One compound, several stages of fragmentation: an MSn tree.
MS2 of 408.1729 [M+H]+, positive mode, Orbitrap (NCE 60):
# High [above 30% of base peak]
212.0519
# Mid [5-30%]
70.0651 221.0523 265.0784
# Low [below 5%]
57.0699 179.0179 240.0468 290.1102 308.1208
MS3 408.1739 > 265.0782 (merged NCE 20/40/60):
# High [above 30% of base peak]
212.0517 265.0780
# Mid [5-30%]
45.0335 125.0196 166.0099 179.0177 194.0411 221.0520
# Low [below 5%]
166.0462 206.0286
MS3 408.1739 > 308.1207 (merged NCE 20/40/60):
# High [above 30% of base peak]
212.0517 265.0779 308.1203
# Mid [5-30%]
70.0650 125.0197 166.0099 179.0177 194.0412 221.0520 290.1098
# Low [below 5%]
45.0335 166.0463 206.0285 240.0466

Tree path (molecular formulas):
C20H24F2N3O4+ -(C7H13NO2)-> C13H11F2N2O2+
C20H24F2N3O4+ -(C5H8O2)-> C15H16F2N3O2+
Q: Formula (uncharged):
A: C20H23F2N3O4
Q: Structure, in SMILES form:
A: COc1cc(C(=O)N2CCN(C(=O)OC(C)(C)C)CC2)nc2c(F)cc(F)cc12
